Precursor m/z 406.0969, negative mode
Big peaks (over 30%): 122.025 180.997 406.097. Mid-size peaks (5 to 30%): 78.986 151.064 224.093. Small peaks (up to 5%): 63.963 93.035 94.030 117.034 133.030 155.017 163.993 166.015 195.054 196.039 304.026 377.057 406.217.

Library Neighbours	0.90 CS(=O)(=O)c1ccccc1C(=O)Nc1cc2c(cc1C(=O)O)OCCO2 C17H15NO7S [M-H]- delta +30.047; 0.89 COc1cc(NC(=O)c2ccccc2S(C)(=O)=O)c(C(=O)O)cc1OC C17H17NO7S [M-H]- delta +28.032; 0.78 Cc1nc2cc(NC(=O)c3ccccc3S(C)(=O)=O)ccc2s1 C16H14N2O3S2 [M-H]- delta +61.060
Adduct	[M-H]-
Neutral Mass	407.1039
Formula	C19H21NO7S
Fragments	224.093 C11H14NO4-, 180.997 C8H5O3S-, 155.017 C7H7O2S-, 151.064 C8H9NO2-, 133.030 C8H5O2-, 78.986 CH3O2S-
Rdbe	10
Smiles	CCOc1cc(NC(=O)c2ccccc2S(C)(=O)=O)c(C(=O)O)cc1OCC
Instrument	Bruker timsTOF Pro 2
Collision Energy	stepped 20/40/60 eV
Ccs	199.9
